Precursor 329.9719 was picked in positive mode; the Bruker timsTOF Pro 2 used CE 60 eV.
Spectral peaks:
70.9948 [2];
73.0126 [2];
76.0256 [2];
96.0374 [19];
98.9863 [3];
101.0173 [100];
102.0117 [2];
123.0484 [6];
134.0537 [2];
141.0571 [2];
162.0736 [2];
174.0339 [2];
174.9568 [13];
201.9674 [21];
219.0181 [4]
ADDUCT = [M+H]+
NEUTRAL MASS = 328.9634
PRECURSOR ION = C11H10BrFN3OS+
FRAGMENTS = 201.9674 C7H6BrFN+; 174.9568 C6H5BrF+; 101.0173 C3H5N2S+
FORMULA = C11H9BrFN3OS
RDBE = 8
GROUPS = amide, benzene ring, aryl fluoride, aryl bromide
NAME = N-(4-bromo-2-fluoro-3-methylphenyl)-4-methyl-1,2,3-thiadiazole-5-carboxamide
SMILES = Cc1nnsc1C(=O)Nc1ccc(Br)c(C)c1F
